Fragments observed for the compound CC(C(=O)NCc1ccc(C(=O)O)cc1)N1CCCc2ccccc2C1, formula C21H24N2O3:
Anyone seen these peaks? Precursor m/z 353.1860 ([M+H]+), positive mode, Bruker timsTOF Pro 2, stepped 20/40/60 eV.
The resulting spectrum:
[
91.055:4 [C7H7+]
105.070:33 [C8H9+]
115.055:3 [C9H7+]
117.070:19 [C9H9+]
131.086:9 [C10H11+]
174.128:100 [C12H16N+]
353.186:42 [C21H25N2O3+]
]
